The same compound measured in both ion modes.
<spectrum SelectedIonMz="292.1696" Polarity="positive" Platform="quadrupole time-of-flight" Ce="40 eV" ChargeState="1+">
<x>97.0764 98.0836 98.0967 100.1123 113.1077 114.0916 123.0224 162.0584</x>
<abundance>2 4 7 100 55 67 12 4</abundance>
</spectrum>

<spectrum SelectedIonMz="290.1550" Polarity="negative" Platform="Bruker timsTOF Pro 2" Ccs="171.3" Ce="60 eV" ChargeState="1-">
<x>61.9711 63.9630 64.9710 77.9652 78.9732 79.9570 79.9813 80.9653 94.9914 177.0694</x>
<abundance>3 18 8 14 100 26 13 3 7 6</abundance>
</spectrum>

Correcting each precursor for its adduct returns 291.1623 from 292.1696 as [M+H]+; 291.1623 from 290.1550 as [M-H]-.
Elemental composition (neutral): C12H25N3O3S. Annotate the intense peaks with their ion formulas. from the [M+H]+ precursor, 123.0224 C2H7N2O2S+; 114.0916 C6H12NO+; 113.1077 C6H13N2+; 100.1123 C6H14N+; 98.0967 C6H12N+. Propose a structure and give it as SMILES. CC(C)C(=O)NCCNS(=O)(=O)N1CCCCCC1.
